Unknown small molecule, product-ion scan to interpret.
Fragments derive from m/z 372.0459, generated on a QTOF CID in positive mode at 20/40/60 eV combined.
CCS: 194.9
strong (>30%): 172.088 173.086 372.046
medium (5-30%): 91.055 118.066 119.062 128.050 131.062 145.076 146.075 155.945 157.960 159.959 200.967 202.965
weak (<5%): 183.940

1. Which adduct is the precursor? [M+H]+
2. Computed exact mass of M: 371.0382
3. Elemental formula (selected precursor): C16H15BrN5O+
4. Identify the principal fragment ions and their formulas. 200.967 C6H6BrN2O+, 172.088 C10H10N3+, 131.062 C8H7N2+
5. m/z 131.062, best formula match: C8H7N2+
6. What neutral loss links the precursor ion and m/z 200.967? C10H9N3
7. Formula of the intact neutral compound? C16H14BrN5O
8. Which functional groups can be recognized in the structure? amide; benzene ring; pyridine; aryl bromide
9. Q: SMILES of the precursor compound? CC(NC(=O)c1cncc(Br)c1)c1ccc(-n2cncn2)cc1
